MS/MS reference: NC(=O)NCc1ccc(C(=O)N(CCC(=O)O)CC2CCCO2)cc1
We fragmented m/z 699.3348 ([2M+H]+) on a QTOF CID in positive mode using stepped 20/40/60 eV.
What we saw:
350.1716 (100, C17H24N3O5+), 177.0667 (48, C9H9N2O2+), 114.0926 (6, C6H12NO+), 163.0397 (3, C9H7O3+), 156.1012 (3, C8H14NO2+)
